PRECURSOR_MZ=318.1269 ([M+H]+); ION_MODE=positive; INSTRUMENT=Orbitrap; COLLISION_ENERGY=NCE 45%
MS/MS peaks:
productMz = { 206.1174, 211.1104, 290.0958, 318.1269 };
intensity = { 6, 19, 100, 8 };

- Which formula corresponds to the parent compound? C16H19N3O2S
- Write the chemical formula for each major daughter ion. 290.0958 C14H16N3O2S+, 211.1104 C13H13N3+
- Groups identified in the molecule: sulfone, aniline nitrogen, benzene ring, pyrimidine
- Elucidated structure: Cc1nc(Nc2ccc(S(C)(=O)=O)cc2)cc(C2CCC2)n1
